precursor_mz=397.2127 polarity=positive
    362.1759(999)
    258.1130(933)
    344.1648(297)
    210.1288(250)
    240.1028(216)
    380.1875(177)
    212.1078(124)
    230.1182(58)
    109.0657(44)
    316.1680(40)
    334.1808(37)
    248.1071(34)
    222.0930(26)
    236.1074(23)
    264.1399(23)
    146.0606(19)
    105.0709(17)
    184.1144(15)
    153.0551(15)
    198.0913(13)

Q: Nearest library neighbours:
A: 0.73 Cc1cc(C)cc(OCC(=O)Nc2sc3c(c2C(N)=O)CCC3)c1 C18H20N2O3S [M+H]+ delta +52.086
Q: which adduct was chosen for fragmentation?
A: [M+NH4]+
Q: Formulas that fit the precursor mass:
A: C23H25NO4 (+1.4 ppm), C15H26F5NO4 (+1.8 ppm), C16H22FN7O3 (+5.4 ppm); 66 CHNOPSFCl formulas within 10 ppm
Q: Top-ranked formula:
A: C23H25NO4
Q: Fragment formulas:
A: 362.1759 C23H24NO3+; 344.1648 C23H22NO2+; 258.1130 C15H16NO3+
Q: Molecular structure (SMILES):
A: O=C(Nc1cccc(COCCc2ccccc2)c1)C1CC2(C1)CC2C(=O)O
Q: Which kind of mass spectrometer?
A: Bruker timsTOF Pro 2
Q: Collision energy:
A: 20 eV
Q: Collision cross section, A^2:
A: 268.7
